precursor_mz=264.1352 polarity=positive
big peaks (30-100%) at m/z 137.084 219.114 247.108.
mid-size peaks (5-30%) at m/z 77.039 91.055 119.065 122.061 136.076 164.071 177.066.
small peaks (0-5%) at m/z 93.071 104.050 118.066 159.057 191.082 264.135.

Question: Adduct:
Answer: [M+H]+
Question: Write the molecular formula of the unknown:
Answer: C13H17N3O3
Question: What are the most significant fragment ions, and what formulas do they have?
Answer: 247.108 C13H15N2O3+, 219.114 C12H15N2O2+, 137.084 C8H11NO+
Question: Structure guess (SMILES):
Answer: CC(C)c1cc(C(=O)NC2(C(N)=O)CC2)cc(O)n1
Question: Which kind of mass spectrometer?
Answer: Bruker timsTOF Pro 2
Question: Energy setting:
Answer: 20/40/60 eV combined
Question: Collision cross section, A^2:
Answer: 168.3
